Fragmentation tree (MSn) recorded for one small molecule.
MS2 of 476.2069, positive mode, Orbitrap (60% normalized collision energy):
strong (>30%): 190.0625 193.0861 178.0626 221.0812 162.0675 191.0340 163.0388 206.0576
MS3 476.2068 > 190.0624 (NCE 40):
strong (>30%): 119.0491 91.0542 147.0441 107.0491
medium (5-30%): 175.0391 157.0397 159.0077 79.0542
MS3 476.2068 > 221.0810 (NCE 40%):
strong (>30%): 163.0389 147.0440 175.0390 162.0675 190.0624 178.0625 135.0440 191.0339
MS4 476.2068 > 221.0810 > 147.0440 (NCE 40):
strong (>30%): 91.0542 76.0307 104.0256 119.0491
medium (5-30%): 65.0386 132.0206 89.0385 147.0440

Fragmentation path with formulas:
C28H30NO6+ -(C17H20NO3)-> C11H10O3+
C28H30NO6+ -(C16H17NO2)-> C12H13O4+ -(C3H6O2)-> C9H7O2+
1. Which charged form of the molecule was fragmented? [M+H]+
2. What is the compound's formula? C28H29NO6
3. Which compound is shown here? STAT3-IN-1
4. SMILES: COc1cc(C=Cc2ccc(NC(=O)C=Cc3cc(OC)c(OC)c(OC)c3)cc2)cc(OC)c1
